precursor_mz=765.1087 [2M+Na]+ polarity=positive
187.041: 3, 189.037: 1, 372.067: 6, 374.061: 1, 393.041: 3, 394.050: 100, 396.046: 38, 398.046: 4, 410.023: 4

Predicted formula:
C16H18ClNO5S
Parent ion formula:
C32H36Cl2N2NaO10S2+
Report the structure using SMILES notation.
COc1cc(NS(=O)(=O)c2cc(C)ccc2OC)c(OC)cc1Cl
MS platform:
Bruker timsTOF Pro 2
CE:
20 eV
CCS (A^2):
263.9
